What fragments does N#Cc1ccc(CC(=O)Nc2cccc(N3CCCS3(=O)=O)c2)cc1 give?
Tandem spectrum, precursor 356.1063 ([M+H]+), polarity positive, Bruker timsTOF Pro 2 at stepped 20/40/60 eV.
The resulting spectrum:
120.0811 100
121.0758 76
213.0670 21
225.0702 10
356.1088 47
